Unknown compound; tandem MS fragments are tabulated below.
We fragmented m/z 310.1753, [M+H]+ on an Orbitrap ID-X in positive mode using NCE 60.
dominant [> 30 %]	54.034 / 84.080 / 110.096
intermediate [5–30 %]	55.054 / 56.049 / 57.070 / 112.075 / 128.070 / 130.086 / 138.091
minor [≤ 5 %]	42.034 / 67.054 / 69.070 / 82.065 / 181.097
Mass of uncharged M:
309.1689
Best-matching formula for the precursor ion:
C15H24N3O4+
Note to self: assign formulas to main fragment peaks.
110.096 C7H12N+, 84.080 C5H10N+, 54.034 C3H4N+
What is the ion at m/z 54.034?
C3H4N+
Which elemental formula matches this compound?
C15H23N3O4
Calculate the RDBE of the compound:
6
Structural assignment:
CC(C)(C)c1coc(CNC(=O)N2CCCC(C(=O)O)C2)n1
